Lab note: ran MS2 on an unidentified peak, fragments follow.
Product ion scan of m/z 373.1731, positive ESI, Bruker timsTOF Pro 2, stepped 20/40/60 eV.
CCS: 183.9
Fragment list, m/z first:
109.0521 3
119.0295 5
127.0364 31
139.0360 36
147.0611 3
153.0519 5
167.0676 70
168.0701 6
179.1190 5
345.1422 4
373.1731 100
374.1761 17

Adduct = [M+H]+
Neutral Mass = 372.1649
Precursor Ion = C21H23F2N2O2+
Fragments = 345.1422 C19H19F2N2O2+, 167.0676 C10H9F2+, 153.0519 C9H7F2+, 139.0360 C8H5F2+, 127.0364 C7H5F2+, 119.0295 C8H4F+, 109.0521 C6H7NO+
Neutral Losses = C2H4 (ethylene) to 345.1422
Formula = C21H22F2N2O2
Rdbe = 11
Groups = amide, benzene ring, pyridine, pyrrolidine, aryl fluoride
Smiles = O=C(N1CCC(OCc2ccncc2)C1)C1(c2ccc(F)cc2F)CCC1
